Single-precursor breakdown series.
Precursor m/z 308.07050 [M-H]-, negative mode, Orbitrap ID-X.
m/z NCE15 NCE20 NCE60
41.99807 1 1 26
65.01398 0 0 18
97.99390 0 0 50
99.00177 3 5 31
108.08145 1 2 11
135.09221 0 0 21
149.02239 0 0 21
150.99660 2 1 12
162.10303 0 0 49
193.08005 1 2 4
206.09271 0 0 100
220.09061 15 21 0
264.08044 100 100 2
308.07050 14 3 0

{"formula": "C13H15N3O4S", "smiles": "CC(C)CC(NC(=O)c1cnc2sccn2c1=O)C(=O)O"}
